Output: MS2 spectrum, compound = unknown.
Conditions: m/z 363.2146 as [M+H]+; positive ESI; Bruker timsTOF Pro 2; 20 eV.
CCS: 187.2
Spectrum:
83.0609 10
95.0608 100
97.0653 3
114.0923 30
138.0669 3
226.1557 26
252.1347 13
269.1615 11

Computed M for [M+H]+: 363.2146 - 1.0073 = 362.2073
Even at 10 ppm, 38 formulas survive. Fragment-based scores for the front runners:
C17H26N6O3 +1.9 ppm, 100%
C12H27ClN10O +4.3 ppm, 100%
C11H27N10O2P +4.7 ppm, 100%
Tied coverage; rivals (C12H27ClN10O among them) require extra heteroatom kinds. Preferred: C17H26N6O3, +1.9 ppm, RDBE 8.
Fragment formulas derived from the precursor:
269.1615 C12H21N4O3+, loss of C5H6N2
252.1347 C12H18N3O3+, loss of C5H9N3
226.1557 C11H20N3O2+, loss of C6H7N3O
114.0923 C6H12NO+, loss of C11H15N5O2
95.0608 C5H7N2+, loss of C12H20N4O3
Hence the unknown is Cc1n[nH]cc1CNC(=O)NC(c1nc(C(C)C)no1)C1CCOCC1, corresponding to C17H26N6O3.
